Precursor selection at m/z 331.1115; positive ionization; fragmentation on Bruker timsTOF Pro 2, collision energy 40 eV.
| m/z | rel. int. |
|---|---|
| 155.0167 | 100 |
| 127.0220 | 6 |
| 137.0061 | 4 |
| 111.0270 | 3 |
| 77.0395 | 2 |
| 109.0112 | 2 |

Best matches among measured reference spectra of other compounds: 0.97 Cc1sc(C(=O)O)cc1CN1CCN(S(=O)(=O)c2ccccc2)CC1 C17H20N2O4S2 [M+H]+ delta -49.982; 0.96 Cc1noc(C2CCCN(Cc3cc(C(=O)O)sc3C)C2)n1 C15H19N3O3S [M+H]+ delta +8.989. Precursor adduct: [M+H]+. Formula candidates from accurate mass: C17H18N2O3S (+1.2 ppm), C16H20ClFO4 (+2.4 ppm), C12H25Cl2N2O2P (+3.5 ppm), C14H25ClF2S2 (-3.6 ppm); 74 CHNOPSFCl formulas within 10 ppm. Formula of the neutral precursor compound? C17H18N2O3S. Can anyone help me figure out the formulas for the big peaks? 155.0167 C7H7O2S+, 137.0061 C7H5OS+, 127.0220 C6H7OS+. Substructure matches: carboxylic acid, lactam, tertiary amine, benzene ring, piperazine, thiophene. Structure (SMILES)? Cc1sc(C(=O)O)cc1CN1CCNC(=O)C1c1ccccc1.
